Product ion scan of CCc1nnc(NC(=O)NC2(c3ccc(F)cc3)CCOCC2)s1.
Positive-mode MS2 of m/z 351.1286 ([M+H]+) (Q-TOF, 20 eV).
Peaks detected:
109.0454 = 3
130.0440 = 100
149.0766 = 3
156.0230 = 14
161.0766 = 2
173.0497 = 43
179.0873 = 30
351.1295 = 31
